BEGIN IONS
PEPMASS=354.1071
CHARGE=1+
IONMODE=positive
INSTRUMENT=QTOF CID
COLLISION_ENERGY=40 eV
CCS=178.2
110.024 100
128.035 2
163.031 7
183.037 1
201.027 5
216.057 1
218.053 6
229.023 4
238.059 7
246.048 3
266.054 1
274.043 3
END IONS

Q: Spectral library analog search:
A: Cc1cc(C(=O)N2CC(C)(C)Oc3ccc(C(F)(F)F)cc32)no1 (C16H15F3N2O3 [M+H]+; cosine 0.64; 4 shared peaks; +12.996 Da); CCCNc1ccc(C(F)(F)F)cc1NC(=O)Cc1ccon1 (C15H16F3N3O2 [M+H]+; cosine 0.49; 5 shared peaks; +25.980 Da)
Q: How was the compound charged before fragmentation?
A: [M+H]+
Q: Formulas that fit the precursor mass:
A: C10H20Cl2F3N5O (+0.3 ppm), C16H14F3N3O3 (+3.1 ppm), C14H11N9O3 (+3.8 ppm), C10H19ClF3N3O5 (+9.3 ppm), C9H22Cl2FN5O4 (-9.8 ppm); 97 CHNOPSFCl formulas within 10 ppm
Q: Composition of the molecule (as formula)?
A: C16H14F3N3O3
Q: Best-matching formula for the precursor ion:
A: C16H15F3N3O3+
Q: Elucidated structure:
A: Cc1cc(-c2nc(-c3ccc(OC(C)C)cc3C(F)(F)F)no2)no1
Q: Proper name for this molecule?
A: 5-(5-methyl-1,2-oxazol-3-yl)-3-[4-(propan-2-yloxy)-2-(trifluoromethyl)phenyl]-1,2,4-oxadiazole
